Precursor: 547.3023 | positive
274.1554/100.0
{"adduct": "[2M+H]+", "formula": "C15H19N3O2", "precursor_ion": "C30H39N6O4+", "instrument": "Bruker timsTOF Pro 2", "collision_energy": "20 eV", "ccs": "240.9"}
